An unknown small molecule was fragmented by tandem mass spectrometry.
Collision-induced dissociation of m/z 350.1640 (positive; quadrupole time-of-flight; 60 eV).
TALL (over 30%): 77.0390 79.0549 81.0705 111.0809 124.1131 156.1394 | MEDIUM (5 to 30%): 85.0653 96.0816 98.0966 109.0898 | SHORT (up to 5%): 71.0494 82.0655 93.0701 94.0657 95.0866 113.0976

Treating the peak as [M+H]+ leaves a neutral of 350.1640 - 1.0073 = 349.1567 Da.
Mass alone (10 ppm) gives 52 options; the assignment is C18H24ClN3O2, error +2.9 ppm, RDBE 8.
What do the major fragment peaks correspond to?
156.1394 C9H18NO+, loss of C9H7ClN2O
124.1131 C8H14N+, loss of C10H11ClN2O2
111.0809 C7H11O+, loss of C11H14ClN3O
98.0966 C6H12N+, loss of C12H13ClN2O2
81.0705 C6H9+, loss of C12H16ClN3O2
79.0549 C6H7+, loss of C12H18ClN3O2
77.0390 C6H5+, loss of C12H20ClN3O2; phenyl
Which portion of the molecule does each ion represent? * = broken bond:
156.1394 *CN1CCCCC(COC)C1
98.0966 *C1CCCCN(*)C1
79.0549 *c1cccc(*)c1
77.0390 *c1cccc(*)c1
Name: 1-{2-[3-(3-chlorophenyl)-1,2,4-oxadiazol-5-yl]ethyl}-3-(methoxymethyl)azepane; Formula: C18H24ClN3O2; SMILES: COCC1CCCCN(CCc2nc(-c3cccc(Cl)c3)no2)C1
